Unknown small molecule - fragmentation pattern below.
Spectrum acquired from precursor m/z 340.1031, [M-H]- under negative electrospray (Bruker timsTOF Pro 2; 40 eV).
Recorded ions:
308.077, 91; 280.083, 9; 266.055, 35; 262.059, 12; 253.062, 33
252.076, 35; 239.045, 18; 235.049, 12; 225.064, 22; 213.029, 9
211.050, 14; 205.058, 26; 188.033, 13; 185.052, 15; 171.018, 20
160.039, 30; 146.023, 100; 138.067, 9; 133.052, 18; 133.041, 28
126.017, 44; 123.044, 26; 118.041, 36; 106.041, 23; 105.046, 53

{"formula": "C14H14F3N5O2", "smiles": "COC1CN(C(=O)c2ccc(C(F)(F)F)cn2)CC1c1c[nH]nn1", "name": "2-[(3S,4S)-3-methoxy-4-(1H-1,2,3-triazol-4-yl)pyrrolidine-1-carbonyl]-5-(trifluoromethyl)pyridine"}
